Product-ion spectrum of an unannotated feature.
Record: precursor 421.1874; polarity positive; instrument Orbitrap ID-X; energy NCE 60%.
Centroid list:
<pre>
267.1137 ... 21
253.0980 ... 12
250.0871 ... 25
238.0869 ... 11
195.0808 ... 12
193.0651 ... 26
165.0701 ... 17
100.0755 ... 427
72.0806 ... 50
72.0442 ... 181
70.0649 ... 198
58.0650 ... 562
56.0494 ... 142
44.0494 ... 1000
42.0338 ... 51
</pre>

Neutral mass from [M+H]+: 421.1874 - 1.0073 = 420.1801 Da.
Candidates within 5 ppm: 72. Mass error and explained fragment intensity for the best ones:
C14H26FN8O4P +0.6 ppm, 100%
C16H24N10O2S -0.8 ppm, 100%
C23H24N4O4 +0.9 ppm, 100%
C20H25FN4O5 -1.8 ppm, 100%
C11H27F2N8O5P -2.1 ppm, 100%
Tie-break: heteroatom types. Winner C23H24N4O4 (+0.9 ppm, RDBE 14); runner-up C16H24N10O2S needs more element kinds.
Sub-formulas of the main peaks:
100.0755 C5H10NO+, loss of C18H15N3O3
72.0806 C4H10N+, loss of C19H15N3O4
72.0442 C3H6NO+, loss of C20H19N3O3
70.0649 C4H8N+, loss of C19H17N3O4
58.0650 C3H8N+, loss of C20H17N3O4
56.0494 C3H6N+, loss of C20H19N3O4
44.0494 C2H6N+, loss of C21H19N3O4
42.0338 C2H4N+, loss of C21H21N3O4
Which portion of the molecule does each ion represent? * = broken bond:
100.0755 *C1CNCCCO1
72.0806 *CCCNC*
72.0442 *NCCCO*
70.0649 *CCCNC*
We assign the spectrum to brensocatib, formula C23H24N4O4, SMILES Cn1c(=O)oc2ccc(-c3ccc(CC(C#N)NC(=O)C4CNCCCO4)cc3)cc21.
